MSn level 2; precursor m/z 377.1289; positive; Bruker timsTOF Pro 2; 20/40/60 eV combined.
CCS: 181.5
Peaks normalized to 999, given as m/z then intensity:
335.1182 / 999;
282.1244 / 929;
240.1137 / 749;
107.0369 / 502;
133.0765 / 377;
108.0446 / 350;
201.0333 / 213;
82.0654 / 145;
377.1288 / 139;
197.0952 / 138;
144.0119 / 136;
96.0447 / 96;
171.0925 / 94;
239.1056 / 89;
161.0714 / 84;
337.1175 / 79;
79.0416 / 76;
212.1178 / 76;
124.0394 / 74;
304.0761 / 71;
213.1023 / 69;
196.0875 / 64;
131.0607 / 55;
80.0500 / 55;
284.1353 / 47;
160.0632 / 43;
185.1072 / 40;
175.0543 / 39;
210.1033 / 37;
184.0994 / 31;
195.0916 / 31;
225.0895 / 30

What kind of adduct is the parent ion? [M+H]+. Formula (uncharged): C17H20N4O4S. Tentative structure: CNS(=O)(=O)c1cc(C(=O)Nc2ccc3c(c2)CCN3C(C)=O)n(C)c1. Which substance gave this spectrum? N-(1-acetyl-2,3-dihydro-1H-indol-5-yl)-1-methyl-4-(methylsulfamoyl)-1H-pyrrole-2-carboxamide.
